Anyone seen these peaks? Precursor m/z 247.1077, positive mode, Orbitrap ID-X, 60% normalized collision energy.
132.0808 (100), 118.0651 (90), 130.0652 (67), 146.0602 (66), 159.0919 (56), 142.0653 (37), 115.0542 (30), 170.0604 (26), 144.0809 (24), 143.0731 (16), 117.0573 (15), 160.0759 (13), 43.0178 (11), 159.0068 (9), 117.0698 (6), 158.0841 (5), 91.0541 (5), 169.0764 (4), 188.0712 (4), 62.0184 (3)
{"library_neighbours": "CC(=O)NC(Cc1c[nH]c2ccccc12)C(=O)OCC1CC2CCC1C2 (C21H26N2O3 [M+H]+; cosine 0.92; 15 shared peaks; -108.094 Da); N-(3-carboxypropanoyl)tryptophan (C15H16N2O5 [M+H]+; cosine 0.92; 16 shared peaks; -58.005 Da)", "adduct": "[M+H]+", "formula": "C13H14N2O3", "fragments": "159.0919 C10H11N2+; 142.0653 C10H8N+; 132.0808 C9H10N+; 130.0652 C9H8N+; 118.0651 C8H8N+", "class": "Carboxylic acids and derivatives / Amino acids, peptides, and analogues", "groups": "carboxylic acid; amide; benzene ring; indole", "smiles": "CC(=O)NC(Cc1c[nH]c2ccccc12)C(=O)O", "name": "N-Acetyl-L-tryptophan"}
